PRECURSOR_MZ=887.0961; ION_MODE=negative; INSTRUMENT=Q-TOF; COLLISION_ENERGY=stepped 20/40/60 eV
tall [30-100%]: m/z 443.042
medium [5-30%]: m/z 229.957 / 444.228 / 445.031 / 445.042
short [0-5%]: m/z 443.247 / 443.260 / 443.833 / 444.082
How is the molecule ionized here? [2M-H]-
Anyone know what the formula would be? C19H14Cl2N6O3
Translate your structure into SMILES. C1(=O)c2cc(Cl)c(Cl)cc2C(=O)N1CC(=O)Nc1cccc(-c2nnnn2CC)c1
